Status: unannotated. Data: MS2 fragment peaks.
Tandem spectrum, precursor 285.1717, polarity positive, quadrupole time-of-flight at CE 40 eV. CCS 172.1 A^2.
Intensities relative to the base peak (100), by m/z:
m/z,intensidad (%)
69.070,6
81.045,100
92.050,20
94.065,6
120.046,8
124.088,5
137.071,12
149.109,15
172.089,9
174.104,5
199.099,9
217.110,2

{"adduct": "[M+H]+", "formula": "C16H20N4O", "smiles": "Cc1cc(C(=O)NCc2ccn(C3CCCC3)n2)ccn1"}
